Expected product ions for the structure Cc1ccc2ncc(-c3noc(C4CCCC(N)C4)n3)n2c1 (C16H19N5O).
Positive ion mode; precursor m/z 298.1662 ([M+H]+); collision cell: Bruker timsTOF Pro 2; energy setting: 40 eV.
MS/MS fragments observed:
strong (>30%): 158.072 173.083 174.067 298.167
medium (5-30%): 92.050 132.069
weak (<5%): 119.061
